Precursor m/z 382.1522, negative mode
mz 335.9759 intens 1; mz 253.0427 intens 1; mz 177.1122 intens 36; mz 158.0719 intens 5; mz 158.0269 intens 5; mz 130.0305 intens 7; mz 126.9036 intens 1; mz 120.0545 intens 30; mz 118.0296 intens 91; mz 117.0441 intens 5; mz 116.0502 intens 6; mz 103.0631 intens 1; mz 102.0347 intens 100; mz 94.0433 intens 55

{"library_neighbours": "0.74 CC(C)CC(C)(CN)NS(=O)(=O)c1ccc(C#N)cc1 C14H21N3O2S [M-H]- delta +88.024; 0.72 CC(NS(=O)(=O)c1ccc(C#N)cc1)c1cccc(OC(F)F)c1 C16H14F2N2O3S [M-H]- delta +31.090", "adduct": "[M+HCOO]-", "candidate_formulas": "C18H19N5O2 (+0.4 ppm), C16H24N3O3P (-4.5 ppm), C16H18F3N5 (+7.6 ppm); 37 CHNOPSFCl formulas within 10 ppm", "formula": "C18H19N5O2", "smiles": "N#Cc1ccc(OCC(=O)N2CCC(Nc3cccnn3)CC2)cc1", "instrument": "Bruker timsTOF Pro 2", "collision_energy": "60 eV", "ccs": "194.0"}
